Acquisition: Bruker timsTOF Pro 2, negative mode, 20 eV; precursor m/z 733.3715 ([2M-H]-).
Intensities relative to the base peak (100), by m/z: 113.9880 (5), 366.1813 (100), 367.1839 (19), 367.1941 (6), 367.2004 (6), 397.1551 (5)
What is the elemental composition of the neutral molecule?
C21H25N3O3
Identify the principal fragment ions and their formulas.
366.1813 C21H24N3O3-
Ring/double-bond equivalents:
11
